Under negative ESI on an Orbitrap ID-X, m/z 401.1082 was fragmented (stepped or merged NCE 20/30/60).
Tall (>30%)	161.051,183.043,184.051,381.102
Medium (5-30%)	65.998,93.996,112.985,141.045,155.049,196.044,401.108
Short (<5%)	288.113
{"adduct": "[M-H]-", "neutral_mass": "402.1162", "formula": "C19H19FN4O3S", "neutral_losses": "FH (hydrogen fluoride) to 381.102", "smiles": "CNS(=O)(=O)c1cccc(C(C)NC(=O)c2cn[nH]c2-c2ccccc2F)c1"}
